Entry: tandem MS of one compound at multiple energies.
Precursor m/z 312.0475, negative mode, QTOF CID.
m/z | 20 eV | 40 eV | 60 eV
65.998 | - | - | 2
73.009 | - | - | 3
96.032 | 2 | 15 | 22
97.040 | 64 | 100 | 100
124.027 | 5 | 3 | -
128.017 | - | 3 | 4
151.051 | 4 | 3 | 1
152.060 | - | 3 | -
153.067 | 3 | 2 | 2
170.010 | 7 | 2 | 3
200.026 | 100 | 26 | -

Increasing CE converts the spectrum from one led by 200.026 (C7H8N2O3S-) to one led by 97.040 (C4H5N2O-).
1. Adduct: [M-H]-
2. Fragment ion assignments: 200.026 C7H8N2O3S-, 97.040 C4H5N2O-, 96.032 C4H4N2O-
3. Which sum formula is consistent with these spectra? C12H15N3O3S2
4. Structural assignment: Cc1cc(NC(=O)C(C)S(=O)Cc2csc(C)n2)on1
5. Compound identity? N-(3-methyl-1,2-oxazol-5-yl)-2-[(2-methyl-1,3-thiazol-4-yl)methanesulfinyl]propanamide
